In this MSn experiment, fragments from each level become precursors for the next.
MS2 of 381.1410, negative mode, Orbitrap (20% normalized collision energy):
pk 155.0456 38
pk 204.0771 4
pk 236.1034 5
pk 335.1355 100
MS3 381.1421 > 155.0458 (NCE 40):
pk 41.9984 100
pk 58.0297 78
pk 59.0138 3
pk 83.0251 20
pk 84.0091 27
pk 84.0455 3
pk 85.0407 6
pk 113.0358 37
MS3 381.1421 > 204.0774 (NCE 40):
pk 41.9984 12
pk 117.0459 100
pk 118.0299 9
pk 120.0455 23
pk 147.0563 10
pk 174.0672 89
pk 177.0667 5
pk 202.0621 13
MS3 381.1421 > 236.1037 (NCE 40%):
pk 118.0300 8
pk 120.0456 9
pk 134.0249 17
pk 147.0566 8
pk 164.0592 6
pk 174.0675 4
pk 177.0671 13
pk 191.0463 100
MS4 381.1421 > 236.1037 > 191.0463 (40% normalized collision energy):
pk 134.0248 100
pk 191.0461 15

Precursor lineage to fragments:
C16H21N4O7- -(C10H14N2O4)-> C6H7N2O3-
C16H21N4O7- -(C6H11NO5)-> C10H10N3O2-
C16H21N4O7- -(C5H7NO4)-> C11H14N3O3- -(C2H7N)-> C9H7N2O3-
ADDUCT: [M+HCOO]-
FORMULA: C15H20N4O5
SMILES: CNC(=O)c1ccc(OC)c(NC(=O)CNC(=O)CNC(C)=O)c1
